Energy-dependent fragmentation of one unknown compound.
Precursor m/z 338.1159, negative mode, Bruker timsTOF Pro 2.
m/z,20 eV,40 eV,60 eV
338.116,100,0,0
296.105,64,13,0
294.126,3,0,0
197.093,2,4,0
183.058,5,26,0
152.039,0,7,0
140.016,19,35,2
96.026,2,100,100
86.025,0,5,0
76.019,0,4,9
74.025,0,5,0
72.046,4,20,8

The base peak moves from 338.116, C15H17FN3O5-, at the lowest energy to 96.026, C5H3FN-, at the highest.
Question: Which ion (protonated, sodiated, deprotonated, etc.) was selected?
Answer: [M-H]-
Question: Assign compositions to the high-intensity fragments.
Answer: 296.105 C13H15FN3O4-; 183.058 C8H8FN2O2-; 96.026 C5H3FN-; 72.046 C3H6NO-
Question: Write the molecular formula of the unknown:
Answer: C15H18FN3O5
Question: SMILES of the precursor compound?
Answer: CC(=O)N(CC(=O)O)CC1CN(C(=O)c2cncc(F)c2)CCO1
